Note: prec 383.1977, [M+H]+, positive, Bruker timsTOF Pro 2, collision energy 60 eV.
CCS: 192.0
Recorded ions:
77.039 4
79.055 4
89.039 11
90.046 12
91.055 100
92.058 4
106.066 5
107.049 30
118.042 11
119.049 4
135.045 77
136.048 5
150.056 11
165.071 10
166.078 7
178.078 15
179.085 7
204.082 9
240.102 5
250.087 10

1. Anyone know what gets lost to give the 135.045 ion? C14H20N2O2
2. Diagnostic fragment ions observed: 91.055 = benzyl/tropylium
3. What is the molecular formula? C22H26N2O4
4. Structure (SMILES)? CC1CN(Cc2ccc(C(=O)NCc3ccc(C(=O)O)cc3)cc2)CC(C)O1
